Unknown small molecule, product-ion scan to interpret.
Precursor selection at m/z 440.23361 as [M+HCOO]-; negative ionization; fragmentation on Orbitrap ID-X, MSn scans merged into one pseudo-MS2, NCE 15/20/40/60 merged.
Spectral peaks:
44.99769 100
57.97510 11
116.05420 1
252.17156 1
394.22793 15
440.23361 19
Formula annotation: C19H33N5O2S. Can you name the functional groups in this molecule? tertiary amine, urea, morpholine. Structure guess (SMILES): CC(C)(C)c1nnc(CNC(=O)NCC2(N3CCOCC3)CCCCC2)s1.
